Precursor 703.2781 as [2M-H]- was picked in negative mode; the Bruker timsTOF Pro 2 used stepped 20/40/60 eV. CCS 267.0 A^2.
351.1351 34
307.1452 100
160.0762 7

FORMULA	C20H20N2O4
PRECURSOR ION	C40H39N4O8-
GROUPS	carboxylic acid, amide, lactam, benzene ring
SMILES	CC(NC(=O)c1ccc2c(c1)CCCC(=O)N2)(C(=O)O)c1ccccc1
